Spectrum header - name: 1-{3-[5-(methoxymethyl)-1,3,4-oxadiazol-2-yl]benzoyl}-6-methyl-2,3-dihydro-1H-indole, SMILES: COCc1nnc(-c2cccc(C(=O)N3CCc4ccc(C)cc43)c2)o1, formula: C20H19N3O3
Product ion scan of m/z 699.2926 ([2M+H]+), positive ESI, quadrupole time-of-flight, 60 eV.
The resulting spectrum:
[132.081, 3] [C9H10N+]
[146.024, 3]
[187.050, 8] [C10H7N2O2+]
[189.065, 3] [C10H9N2O2+]
[217.061, 100] [C11H9N2O3+]
[264.102, 11]
[318.124, 8] [C19H16N3O2+]
[350.151, 86] [C20H20N3O3+]
CCS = 262.0
